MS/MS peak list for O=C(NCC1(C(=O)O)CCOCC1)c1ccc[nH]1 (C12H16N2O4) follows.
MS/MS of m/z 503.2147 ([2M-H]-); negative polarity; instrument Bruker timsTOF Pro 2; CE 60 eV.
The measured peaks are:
#mass, I(rel)
91.031, 0.046
109.041, 1.000
129.056, 0.053
158.083, 0.624
207.114, 0.050
251.104, 0.487
Ion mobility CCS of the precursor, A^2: 210.9
